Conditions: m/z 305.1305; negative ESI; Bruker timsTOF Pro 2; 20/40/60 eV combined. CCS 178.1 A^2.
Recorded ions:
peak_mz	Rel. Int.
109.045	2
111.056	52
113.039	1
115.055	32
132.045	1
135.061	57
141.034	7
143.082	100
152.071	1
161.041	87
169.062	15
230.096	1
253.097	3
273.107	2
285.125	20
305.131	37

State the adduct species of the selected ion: [M-H]-. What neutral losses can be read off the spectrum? FH (hydrogen fluoride) to 285.125. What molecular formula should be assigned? C16H19FN2O3. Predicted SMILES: COC1CC(C(N)=O)N(C(=O)CC=Cc2ccccc2F)C1.
